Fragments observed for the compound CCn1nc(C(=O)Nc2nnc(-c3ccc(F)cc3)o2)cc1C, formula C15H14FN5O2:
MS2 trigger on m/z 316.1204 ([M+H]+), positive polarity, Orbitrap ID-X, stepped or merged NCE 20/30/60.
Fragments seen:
>30%: 109.0393 [C5H5N2O+] 137.0707 [C7H9N2O+] 155.0813. 5-30%: 127.0499 316.1201 [C15H15FN5O2+].
